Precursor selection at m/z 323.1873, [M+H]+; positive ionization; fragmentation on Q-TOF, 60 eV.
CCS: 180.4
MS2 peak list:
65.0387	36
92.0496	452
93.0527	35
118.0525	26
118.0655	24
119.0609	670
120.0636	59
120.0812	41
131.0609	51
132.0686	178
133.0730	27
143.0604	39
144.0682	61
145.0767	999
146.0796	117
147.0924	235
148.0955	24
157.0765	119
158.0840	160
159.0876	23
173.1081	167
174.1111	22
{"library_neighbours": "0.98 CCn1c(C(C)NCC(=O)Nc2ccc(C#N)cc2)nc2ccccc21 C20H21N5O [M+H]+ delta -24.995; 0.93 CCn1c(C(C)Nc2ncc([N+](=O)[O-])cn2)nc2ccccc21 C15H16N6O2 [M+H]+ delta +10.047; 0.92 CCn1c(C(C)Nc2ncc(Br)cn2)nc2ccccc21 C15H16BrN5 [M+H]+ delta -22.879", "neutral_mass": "322.1794", "candidate_formulas": "C16H23FN4O2 (-1.5 ppm), C19H22N4O (+2.1 ppm), C19H30S2 (+3.5 ppm), C15H30O5S (-4.3 ppm), C17H32Cl2O (-9.3 ppm); 25 CHNOPSFCl formulas within 10 ppm", "formula": "C19H22N4O", "fragments": "147.0924 C9H11N2+; 145.0767 C9H9N2+; 132.0686 C8H8N2+; 119.0609 C7H7N2+; 92.0496 C6H6N+", "smiles": "CCn1c(C(C)NCC(=O)Nc2ccccc2)nc2ccccc21"}
